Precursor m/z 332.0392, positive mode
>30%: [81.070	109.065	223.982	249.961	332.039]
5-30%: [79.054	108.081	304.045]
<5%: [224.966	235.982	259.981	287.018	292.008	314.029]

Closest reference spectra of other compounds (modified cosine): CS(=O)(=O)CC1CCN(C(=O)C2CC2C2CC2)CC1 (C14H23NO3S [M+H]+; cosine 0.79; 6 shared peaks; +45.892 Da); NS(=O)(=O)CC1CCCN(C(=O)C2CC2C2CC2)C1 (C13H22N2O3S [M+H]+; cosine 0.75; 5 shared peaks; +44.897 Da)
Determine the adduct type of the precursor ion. [M+H]+
So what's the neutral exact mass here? 331.0320
MolecularFormula: C15H14BrN3O
What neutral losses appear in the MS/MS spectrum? H2O (water) to 314.029, CO (carbon monoxide) to 304.045
Annotation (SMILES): C=C1CC(C)(C(=O)Nc2ccc3cc(Br)cnc3n2)C1
Known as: N-(6-bromo-1,8-naphthyridin-2-yl)-1-methyl-3-methylidenecyclobutane-1-carboxamide
Instrument: Orbitrap ID-X
CE: NCE 20
